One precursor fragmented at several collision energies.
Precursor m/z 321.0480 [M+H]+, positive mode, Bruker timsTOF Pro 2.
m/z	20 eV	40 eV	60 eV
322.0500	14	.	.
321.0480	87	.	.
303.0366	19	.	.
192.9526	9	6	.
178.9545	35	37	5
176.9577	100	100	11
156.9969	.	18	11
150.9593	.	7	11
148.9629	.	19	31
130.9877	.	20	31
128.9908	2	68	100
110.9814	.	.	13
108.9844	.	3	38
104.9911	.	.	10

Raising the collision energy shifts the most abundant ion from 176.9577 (C6H3ClFOS+) to 128.9908 (C6H3ClF+).
What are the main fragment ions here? 303.0366 C12H13ClFN2O2S+, 176.9577 C6H3ClFOS+, 148.9629 C5H3ClFS+, 128.9908 C6H3ClF+, 108.9844 C6H2Cl+
Molecular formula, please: C12H14ClFN2O3S
Name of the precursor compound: 3-chloro-N-(4,4-dimethyl-2-oxopyrrolidin-3-yl)-4-fluorobenzene-1-sulfonamide
Annotated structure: CC1(C)CNC(=O)C1NS(=O)(=O)c1ccc(F)c(Cl)c1
